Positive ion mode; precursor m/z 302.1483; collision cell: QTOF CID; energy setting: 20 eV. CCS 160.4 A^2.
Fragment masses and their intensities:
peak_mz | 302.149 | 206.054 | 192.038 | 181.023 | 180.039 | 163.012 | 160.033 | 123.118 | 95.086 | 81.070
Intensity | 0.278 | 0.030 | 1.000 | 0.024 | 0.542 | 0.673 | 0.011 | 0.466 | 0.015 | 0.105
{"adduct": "[M+H]+", "formula": "C14H18F3N3O", "smiles": "CC(C)C1N(C(=O)c2nc[nH]c2C(F)(F)F)CC12CCC2"}
